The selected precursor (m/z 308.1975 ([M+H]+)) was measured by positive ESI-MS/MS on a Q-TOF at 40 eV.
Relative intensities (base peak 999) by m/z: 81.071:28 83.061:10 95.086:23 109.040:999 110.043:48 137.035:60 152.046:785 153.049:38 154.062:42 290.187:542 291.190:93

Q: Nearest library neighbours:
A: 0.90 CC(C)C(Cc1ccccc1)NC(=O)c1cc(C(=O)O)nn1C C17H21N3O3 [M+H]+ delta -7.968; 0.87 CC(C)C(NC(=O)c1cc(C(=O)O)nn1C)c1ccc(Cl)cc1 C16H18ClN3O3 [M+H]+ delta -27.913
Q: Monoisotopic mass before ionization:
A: 307.1896
Q: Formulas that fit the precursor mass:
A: C16H25N3O3 (+2.1 ppm), C14H30NO4P (-3.3 ppm), C15H30ClNO3 (-3.9 ppm), C10H26N7O2P (+5.4 ppm), C16H28ClF2N (+7.8 ppm); 14 CHNOPSFCl formulas within 10 ppm
Q: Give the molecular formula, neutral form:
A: C16H25N3O3
Q: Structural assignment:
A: CC(C)CCC1CCCC1NC(=O)c1cc(C(=O)O)nn1C
